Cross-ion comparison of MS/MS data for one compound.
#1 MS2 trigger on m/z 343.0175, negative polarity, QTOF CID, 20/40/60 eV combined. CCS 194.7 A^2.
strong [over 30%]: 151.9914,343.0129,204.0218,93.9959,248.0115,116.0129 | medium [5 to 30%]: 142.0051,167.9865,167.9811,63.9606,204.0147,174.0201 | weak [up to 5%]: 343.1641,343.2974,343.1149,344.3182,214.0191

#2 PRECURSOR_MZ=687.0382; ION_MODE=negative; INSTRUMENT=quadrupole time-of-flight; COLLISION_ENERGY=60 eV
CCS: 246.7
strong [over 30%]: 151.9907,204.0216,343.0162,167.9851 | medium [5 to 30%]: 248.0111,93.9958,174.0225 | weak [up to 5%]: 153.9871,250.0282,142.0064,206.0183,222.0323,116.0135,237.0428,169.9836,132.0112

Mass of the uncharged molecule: 344.0248 from 343.0175 as [M-H]-, 344.0227 from 687.0382 as [2M-H]-.
Q: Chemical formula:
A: C13H13ClN2O5S
Q: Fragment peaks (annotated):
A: from the [2M-H]- precursor, 250.0282 C12H9ClNO3-; 174.0225 C6H8NO3S-; 167.9851 C7H3ClNO2-; 151.9907 C7H3ClNO-; 93.9958 CH4NO2S-
Q: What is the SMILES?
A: c1c(Cl)ccc(NC(=O)c2cc(S(=O)(=O)NC)oc2C)c1O
